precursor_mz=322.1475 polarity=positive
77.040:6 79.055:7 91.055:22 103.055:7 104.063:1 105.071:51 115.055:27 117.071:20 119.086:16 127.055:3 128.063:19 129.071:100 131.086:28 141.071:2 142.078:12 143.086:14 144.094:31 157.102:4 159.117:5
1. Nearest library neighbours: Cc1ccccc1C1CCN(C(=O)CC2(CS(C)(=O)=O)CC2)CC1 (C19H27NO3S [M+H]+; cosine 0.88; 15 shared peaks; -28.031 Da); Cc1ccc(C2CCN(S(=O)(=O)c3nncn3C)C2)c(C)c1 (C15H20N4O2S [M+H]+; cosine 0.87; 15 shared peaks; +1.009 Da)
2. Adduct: [M+H]+
3. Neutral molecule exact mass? 321.1399
4. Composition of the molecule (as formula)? C17H23NO3S
5. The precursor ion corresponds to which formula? C17H24NO3S+
6. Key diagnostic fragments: 91.055 = benzyl/tropylium
7. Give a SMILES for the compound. CC1(C)Cc2c(C)cccc2CN1C(=O)CS(=O)(=O)C1CC1
8. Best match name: 2-(cyclopropanesulfonyl)-1-(3,3,5-trimethyl-1,2,3,4-tetrahydroisoquinolin-2-yl)ethan-1-one
9. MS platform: Bruker timsTOF Pro 2
10. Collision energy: 60 eV
11. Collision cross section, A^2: 173.6
